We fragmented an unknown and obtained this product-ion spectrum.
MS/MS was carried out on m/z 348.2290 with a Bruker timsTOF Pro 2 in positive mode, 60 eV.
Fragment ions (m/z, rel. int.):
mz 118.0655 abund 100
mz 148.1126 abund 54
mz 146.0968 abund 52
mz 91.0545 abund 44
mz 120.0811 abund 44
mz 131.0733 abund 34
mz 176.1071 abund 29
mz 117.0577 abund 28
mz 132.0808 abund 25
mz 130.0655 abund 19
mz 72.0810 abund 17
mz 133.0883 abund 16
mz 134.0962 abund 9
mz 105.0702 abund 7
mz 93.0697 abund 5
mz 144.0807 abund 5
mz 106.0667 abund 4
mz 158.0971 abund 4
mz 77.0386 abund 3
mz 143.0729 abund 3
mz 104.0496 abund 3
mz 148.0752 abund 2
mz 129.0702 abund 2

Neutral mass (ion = [M+H]+): 348.2290 - 1.0073 = 347.2217 Da.
Entry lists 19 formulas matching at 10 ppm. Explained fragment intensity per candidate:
C19H29N3O3 +2.4 ppm, 86%
C17H26FN7 -4.7 ppm, 88%
C12H26FN9O2 +6.8 ppm, 54%
C14H27F2N7O -8.0 ppm, 54%
C24H29NO -9.2 ppm, 86%
Coverage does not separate C19H29N3O3 from C17H26FN7; the formula is C19H29N3O3 (+2.4 ppm, RDBE 7).
Subformula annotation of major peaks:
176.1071 C11H14NO+, loss of C8H16N2O2
148.1126 C10H14N+, loss of C9H16N2O3
146.0968 C10H12N+, loss of C9H18N2O3
131.0733 C9H9N+, loss of C10H21N2O3
120.0811 C8H10N+, loss of C11H20N2O3
118.0655 C8H8N+, loss of C11H22N2O3
91.0545 C7H7+, loss of C12H23N3O3; benzyl/tropylium
The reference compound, CC(=O)NC(C(=O)N(C)Cc1ccccc1N1CCOCC1)C(C)C, has the formula C19H29N3O3.
